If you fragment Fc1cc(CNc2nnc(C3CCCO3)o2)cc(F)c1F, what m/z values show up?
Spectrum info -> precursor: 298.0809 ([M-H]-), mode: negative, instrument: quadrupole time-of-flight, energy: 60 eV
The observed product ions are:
strong (>30%): 111.0054 [C6HF2-] 131.0120 [C6H2F3-]
medium (5-30%): 90.9991 [C6F-] 156.0060
weak (<5%): 135.9994
